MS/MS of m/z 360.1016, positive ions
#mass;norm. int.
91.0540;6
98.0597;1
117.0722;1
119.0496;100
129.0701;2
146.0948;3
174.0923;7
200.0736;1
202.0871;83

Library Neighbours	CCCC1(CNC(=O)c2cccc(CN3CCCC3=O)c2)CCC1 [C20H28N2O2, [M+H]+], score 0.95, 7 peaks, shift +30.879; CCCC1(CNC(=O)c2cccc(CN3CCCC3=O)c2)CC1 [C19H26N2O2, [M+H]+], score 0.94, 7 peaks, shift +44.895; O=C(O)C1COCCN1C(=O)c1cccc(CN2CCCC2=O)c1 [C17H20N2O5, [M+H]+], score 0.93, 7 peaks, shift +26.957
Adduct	[M+H]+
Formula	C17H17N3O4S
Fragments	202.0871 C12H12NO2+, 174.0923 C11H12NO+, 119.0496 C8H7O+, 91.0540 C7H7+
Diagnostic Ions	91.0540 = benzyl/tropylium
Smiles	O=C(NCc1nc(C(=O)O)cs1)c1cccc(CN2CCCC2=O)c1
Instrument	Bruker timsTOF Pro 2
Collision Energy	40 eV
Ccs	177.2
